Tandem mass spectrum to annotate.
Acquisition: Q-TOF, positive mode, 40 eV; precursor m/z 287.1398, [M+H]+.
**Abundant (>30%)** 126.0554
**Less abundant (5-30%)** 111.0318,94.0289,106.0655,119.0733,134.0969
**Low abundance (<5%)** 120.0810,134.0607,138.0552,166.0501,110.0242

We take [M+H]+, so the intact neutral weighs 287.1398 - 1.0073 = 286.1325 Da.
How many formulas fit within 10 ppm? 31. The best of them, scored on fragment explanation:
C13H19FN2O4 -1.3 ppm, 100%
C16H18N2O3 +2.7 ppm, 100%
C13H22N2O3S -9.1 ppm, 100%
Candidate C16H18N2O3 preferred (+2.7 ppm, RDBE 9); candidates such as C13H19FN2O4 achieve the same coverage only with more heteroatom kinds.
Product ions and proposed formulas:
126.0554 C6H8NO2+, loss of C10H11NO
119.0733 C8H9N+, loss of C8H10NO3
111.0318 C5H5NO2+, loss of C11H14NO
106.0655 C7H8N+, loss of C9H11NO3
94.0289 C5H4NO+, loss of C11H15NO2
Substructure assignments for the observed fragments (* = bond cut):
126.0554 *Oc1ccc(OC)nc1
119.0733 *Nc1ccccc1CC
111.0318 *Oc1ccc(O*)nc1
106.0655 *Cc1ccccc1N*
Conclusion: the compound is c1ccc(CC)c(NC(=O)COc2ccc(OC)nc2)c1, formula C16H18N2O3.
